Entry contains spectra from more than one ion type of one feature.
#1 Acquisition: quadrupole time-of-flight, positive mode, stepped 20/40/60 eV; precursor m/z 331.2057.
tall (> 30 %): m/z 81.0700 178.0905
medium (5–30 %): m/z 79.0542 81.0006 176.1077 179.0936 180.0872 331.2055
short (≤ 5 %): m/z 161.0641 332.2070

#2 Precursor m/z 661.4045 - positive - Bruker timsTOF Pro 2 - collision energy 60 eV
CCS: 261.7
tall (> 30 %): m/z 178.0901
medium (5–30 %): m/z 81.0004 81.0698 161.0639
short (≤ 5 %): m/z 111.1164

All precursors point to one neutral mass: 330.1984 from 331.2057 as [M+H]+, 330.1986 from 661.4045 as [2M+H]+.
Question: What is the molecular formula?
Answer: C16H30N2O3S
Question: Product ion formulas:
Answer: from the [2M+H]+ precursor, 178.0901 C7H16NO2S+, 161.0639 C7H13O2S+, 111.1164 C8H15+, 81.0698 C6H9+, 81.0004 CH5O2S+
Question: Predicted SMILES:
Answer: CCC1CCCCC1NC(=O)NC1CCC(S(C)(=O)=O)CC1
